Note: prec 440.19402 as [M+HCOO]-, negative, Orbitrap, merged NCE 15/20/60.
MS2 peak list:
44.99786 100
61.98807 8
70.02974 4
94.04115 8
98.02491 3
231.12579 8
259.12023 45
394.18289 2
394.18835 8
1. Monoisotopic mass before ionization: 395.1957
2. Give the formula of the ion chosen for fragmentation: C22H26N5O5-
3. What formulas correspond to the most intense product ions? 394.18835 C21H24N5O3-, 259.12023 C13H15N4O2-, 231.12579 C12H15N4O-, 94.04115 C4H4N3-, 70.02974 C3H4NO-
4. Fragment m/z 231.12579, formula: C12H15N4O-
5. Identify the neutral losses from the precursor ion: CH2O2 (formic acid from the adduct) to 394.18835
6. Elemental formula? C21H25N5O3
7. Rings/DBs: 12
8. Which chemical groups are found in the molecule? amide; lactam; methoxy; aniline nitrogen; benzene ring; piperidine; pyrimidine
9. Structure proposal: COc1ccccc1N1CC(C(=O)NC2CCCN(c3ncccn3)C2)CC1=O
